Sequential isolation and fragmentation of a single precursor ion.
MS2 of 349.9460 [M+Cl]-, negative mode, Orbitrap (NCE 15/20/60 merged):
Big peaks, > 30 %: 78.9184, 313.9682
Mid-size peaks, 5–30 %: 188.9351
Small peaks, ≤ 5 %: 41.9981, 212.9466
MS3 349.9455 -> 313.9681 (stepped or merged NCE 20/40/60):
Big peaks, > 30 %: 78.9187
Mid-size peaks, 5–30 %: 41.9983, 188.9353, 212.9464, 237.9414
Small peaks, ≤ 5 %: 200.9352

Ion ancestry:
C9H7BrClFN5O2- -(ClH)-> C9H6BrFN5O2-
What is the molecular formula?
C9H7BrFN5O2
Compound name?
IDO-IN-1
Annotated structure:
Nc1nonc1C(=Nc1ccc(F)c(Br)c1)NO
